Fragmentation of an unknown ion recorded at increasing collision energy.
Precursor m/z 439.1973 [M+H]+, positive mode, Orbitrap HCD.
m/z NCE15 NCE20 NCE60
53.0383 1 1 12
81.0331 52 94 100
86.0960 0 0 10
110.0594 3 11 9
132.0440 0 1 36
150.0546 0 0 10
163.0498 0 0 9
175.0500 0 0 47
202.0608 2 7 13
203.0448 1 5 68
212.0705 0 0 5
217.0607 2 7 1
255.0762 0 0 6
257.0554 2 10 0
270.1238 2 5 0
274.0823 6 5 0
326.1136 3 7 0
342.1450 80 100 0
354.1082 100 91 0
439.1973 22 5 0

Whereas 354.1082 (C18H16N3O5+) is the most intense fragment under gentle conditions, 81.0331 (C5H5O+) prevails under harsh ones.
- Annotate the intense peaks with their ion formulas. 354.1082 C18H16N3O5+; 342.1450 C18H20N3O4+; 257.0554 C13H9N2O4+; 203.0448 C10H7N2O3+; 202.0608 C10H8N3O2+; 175.0500 C9H7N2O2+; 150.0546 C8H8NO2+; 132.0440 C8H6NO+
- State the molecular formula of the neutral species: C23H26N4O5
- Report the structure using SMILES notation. O=C(CCn1c(=O)c2ccccc2n(CC(=O)NC2CCCC2)c1=O)NCc1ccco1
